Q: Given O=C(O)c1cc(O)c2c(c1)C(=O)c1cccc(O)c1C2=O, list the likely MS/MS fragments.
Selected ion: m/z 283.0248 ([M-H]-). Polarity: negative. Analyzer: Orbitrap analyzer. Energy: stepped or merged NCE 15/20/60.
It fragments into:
- Abundant (above 30% of base peak): 183.0447 [C12H7O2-] / 239.0343 [C14H7O4-] / 283.0238 [C15H7O6-]
- Less abundant (5-30%): 167.0498 [C12H7O-] / 182.0370 [C12H6O2-] / 211.0397 [C13H7O3-] / 243.0292
